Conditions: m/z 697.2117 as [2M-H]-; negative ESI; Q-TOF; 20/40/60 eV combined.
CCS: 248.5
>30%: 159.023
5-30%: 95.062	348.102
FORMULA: C16H19N3O4S
PRECURSOR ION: C32H37N6O8S2-
SMILES: Cc1cccc2c1CCN(S(=O)(=O)c1cnn(C)c1C)C2C(=O)O
